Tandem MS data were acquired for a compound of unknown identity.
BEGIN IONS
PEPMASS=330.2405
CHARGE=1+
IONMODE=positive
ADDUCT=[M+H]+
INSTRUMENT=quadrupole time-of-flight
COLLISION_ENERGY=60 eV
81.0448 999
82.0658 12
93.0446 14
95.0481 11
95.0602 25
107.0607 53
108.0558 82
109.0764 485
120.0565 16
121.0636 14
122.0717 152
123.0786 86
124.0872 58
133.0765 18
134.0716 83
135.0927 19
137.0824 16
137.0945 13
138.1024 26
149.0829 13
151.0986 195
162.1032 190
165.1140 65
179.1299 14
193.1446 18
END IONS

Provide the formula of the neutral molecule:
C17H27N7
Tentative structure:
CCn1cc(CN2CCCN(c3ccnc(N(C)C)n3)CC2)cn1
